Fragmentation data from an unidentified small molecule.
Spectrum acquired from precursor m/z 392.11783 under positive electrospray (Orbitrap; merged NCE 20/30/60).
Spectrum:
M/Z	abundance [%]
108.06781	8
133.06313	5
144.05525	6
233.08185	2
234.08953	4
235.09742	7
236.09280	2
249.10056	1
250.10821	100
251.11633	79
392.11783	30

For [M+H]+ the neutral molecule weighs 392.11783 - 1.0073 = 391.1106.
68 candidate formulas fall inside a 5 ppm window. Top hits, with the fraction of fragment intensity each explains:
C18H11F2N9 0.0 ppm, 100%
C20H14F5N3 -0.6 ppm, 100%
C20H17N5O2S +0.7 ppm, 100%
C15H20F2N3O5P -0.8 ppm, 100%
C12H21N7O4S2 +2.3 ppm, 100%
Both C20H17N5O2S and C18H11F2N9 account for the product ions equally. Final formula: C20H17N5O2S (+0.7 ppm, RDBE 15).
Fragment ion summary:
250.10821 C14H12N5+, loss of C6H6O2S
235.09742 C14H11N4+, loss of C6H7NO2S
108.06781 C6H8N2+, loss of C14H10N3O2S
Here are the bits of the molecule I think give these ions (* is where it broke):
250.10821 *Nc1nc2ccccc2nc1Nc1ccc(N)cc1
235.09742 *c1nc2ccccc2nc1Nc1ccc(N)cc1
108.06781 *Nc1ccc(N)cc1
What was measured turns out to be Nc1ccc(Nc2nc3ccccc3nc2NS(=O)(=O)c2ccccc2)cc1, i.e. C20H17N5O2S.
